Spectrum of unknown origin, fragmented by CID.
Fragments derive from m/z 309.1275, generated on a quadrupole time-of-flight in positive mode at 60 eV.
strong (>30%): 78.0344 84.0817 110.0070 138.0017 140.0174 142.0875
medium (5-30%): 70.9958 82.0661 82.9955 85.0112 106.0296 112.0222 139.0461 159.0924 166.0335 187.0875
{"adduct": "[M+H]+", "formula": "C15H20N2O3S", "smiles": "COC(=O)C1CCCCN1C(=O)c1ccc(SCC)nc1"}
